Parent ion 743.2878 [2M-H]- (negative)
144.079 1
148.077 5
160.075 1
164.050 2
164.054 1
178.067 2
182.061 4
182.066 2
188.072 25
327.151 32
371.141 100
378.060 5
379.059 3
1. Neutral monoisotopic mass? 372.1485
2. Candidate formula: C20H21FN2O4
3. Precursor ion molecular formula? C40H41F2N4O8-
4. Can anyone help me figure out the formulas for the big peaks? 371.141 C20H20FN2O4-, 327.151 C19H20FN2O2-, 188.072 C11H10NO2-, 148.077 C9H10NO-
5. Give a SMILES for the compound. N(CC(=O)N(CC(=O)O)Cc1ccc(F)cc1)C(=O)c1ccc(C)c(C)c1
6. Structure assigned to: 2-{2-[(3,4-dimethylphenyl)formamido]-N-[(4-fluorophenyl)methyl]acetamido}acetic acid
7. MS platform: Bruker timsTOF Pro 2
8. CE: 20/40/60 eV combined
9. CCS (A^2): 265.1
